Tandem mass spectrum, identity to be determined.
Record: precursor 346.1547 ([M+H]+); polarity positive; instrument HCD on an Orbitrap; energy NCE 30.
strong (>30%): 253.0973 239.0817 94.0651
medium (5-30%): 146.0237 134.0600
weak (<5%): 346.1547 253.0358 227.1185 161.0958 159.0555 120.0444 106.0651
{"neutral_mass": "345.1477", "precursor_ion": "C21H20N3O2+", "fragments": "253.0973 C15H13N2O2+, 239.0817 C14H11N2O2+, 146.0237 C8H4NO2+, 134.0600 C8H8NO+, 94.0651 C6H8N+", "formula": "C21H19N3O2", "rdbe": "14", "groups": "amide; urea; benzene ring", "smiles": "CN(C(=O)c1cccc(NC(=O)Nc2ccccc2)c1)c1ccccc1", "name": "3-[(anilinocarbonyl)amino]-N-methyl-N-phenylbenzamide"}
